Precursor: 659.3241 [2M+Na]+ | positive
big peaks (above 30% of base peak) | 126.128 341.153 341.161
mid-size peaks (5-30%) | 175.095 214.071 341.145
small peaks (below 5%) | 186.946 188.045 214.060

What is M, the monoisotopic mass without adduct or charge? 318.1667
What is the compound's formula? C14H21F3N4O
Which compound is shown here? 2-(2,5-dimethylpyrrolidin-1-yl)-N-[1-(2,2,2-trifluoroethyl)-1H-pyrazol-3-yl]propanamide
Annotated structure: O=C(Nc1ccn(CC(F)(F)F)n1)C(C)N1C(C)CCC1C
MS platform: Bruker timsTOF Pro 2
Which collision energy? 60 eV
CCS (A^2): 246.8
